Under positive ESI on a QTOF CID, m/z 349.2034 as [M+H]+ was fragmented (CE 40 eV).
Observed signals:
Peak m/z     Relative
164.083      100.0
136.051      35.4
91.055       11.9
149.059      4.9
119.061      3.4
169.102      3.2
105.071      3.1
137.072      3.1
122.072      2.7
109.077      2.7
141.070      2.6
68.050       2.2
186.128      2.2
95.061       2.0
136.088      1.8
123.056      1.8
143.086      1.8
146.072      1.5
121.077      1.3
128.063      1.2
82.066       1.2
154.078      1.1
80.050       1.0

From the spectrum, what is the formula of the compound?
C21H24N4O
Structure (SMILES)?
Cn1cc(NC(=O)N2C3C=C(c4ccccc4)CC2CC3)c(C2CC2)n1
What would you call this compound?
N-(3-cyclopropyl-1-methyl-1H-pyrazol-4-yl)-3-phenyl-8-azabicyclo[3.2.1]oct-2-ene-8-carboxamide
